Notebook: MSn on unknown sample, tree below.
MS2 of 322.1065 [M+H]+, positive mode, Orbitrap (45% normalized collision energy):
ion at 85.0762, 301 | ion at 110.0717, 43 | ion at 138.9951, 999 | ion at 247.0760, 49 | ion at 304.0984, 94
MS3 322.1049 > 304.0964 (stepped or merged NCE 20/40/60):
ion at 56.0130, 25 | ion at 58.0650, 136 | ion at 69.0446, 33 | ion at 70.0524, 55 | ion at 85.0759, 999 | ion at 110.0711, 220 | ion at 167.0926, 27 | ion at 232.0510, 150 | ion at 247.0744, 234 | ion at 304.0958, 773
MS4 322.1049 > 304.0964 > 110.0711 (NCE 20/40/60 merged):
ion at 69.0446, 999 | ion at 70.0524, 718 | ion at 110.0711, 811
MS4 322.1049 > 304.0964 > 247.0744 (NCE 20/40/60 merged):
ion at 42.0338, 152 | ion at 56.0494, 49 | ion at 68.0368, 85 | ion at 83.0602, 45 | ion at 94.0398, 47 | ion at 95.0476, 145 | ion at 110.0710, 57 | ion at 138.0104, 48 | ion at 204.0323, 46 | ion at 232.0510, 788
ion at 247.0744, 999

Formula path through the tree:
C14H17ClN5O2+ -(H2O)-> C14H15ClN5O+
- What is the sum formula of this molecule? C14H16ClN5O2
- Write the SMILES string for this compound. COc1nc(CNC(=O)c2ccccc2Cl)nc(N(C)C)n1
